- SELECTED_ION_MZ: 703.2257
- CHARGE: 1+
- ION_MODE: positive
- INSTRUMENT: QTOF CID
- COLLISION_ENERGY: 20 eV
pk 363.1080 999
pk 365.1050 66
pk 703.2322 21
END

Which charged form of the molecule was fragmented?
[2M+Na]+
Which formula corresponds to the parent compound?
C12H19F3N4O2S
double_bond_equivalents:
4
